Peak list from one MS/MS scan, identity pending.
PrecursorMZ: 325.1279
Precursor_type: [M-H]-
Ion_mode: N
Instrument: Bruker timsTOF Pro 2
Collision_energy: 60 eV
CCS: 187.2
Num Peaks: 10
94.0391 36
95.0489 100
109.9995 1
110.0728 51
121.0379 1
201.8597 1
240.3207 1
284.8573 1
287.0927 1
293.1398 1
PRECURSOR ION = C15H16F3N4O-
FORMULA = C15H17F3N4O
RDBE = 8
GROUPS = amide; benzene ring; trifluoromethyl
SMILES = CC(C)c1nncn1CCNC(=O)c1ccc(C(F)(F)F)cc1
NAME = N-{2-[3-(propan-2-yl)-4H-1,2,4-triazol-4-yl]ethyl}-4-(trifluoromethyl)benzamide
